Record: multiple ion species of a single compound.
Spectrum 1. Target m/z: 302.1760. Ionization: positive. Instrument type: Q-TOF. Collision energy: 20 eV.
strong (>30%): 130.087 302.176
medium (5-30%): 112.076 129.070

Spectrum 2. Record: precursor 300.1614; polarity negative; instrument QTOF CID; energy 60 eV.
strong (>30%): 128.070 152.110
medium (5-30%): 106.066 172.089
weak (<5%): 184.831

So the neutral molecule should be 301.1687 from 302.1760 as [M+H]+, 301.1687 from 300.1614 as [M-H]-.
Q: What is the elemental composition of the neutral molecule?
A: C18H23NO3
Q: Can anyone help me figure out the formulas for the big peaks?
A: from the [M+H]+ precursor, 130.087 C6H12NO2+, 129.070 C10H9+, 112.076 C6H10NO+
Q: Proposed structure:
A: O=C(O)C1CCN(C(=O)CC2CCc3ccccc3C2)CC1
